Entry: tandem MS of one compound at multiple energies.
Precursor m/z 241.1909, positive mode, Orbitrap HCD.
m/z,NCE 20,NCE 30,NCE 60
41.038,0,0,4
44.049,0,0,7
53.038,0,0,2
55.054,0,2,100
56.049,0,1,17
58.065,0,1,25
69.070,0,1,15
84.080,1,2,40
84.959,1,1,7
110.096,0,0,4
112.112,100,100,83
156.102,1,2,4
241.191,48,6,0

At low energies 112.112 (C7H14N+) dominates the spectrum; 55.054 (C4H7+) does so at high energies.
Question: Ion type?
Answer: [M+H]+
Question: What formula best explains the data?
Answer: C13H24N2O2
Question: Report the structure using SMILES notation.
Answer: CCN1CCC(N2CCC(C(=O)O)CC2)CC1
